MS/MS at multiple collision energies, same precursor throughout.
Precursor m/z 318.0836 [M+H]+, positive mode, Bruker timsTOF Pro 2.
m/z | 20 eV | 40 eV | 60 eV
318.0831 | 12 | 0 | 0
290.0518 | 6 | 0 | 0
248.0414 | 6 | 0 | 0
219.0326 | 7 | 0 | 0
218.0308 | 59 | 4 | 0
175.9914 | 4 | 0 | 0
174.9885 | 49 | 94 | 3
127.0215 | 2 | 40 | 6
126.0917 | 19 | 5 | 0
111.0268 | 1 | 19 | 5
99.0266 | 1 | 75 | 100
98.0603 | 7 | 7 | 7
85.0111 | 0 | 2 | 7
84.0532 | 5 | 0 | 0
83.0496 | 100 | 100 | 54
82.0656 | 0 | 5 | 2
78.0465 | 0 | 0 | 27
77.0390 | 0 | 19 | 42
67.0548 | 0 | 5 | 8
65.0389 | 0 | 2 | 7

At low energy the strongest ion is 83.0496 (C5H7O+), but at high energy 99.0266 (C5H7S+) outgrows it.
Which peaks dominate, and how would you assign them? 218.0308 C8H12NO2S2+; 174.9885 C6H7O2S2+; 126.0917 C7H12NO+; 111.0268 C6H7S+; 99.0266 C5H7S+; 83.0496 C5H7O+; 78.0465 C6H6+; 77.0390 C6H5+. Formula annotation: C13H19NO4S2. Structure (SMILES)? C1OCCC12COCCN2S(=O)(=O)c1ccc(CC)s1. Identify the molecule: 6-[(5-ethylthiophen-2-yl)sulfonyl]-2,9-dioxa-6-azaspiro[4.5]decane.
